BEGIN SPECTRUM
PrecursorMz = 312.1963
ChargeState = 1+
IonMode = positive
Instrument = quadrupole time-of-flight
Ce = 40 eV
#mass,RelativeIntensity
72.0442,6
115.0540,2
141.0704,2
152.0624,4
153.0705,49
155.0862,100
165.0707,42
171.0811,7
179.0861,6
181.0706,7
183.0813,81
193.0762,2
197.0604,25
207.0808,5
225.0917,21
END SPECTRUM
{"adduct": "[M+H]+", "formula": "C20H25NO2", "smiles": "CCC(C)(C)NC(=O)CCOc1ccccc1-c1ccccc1"}
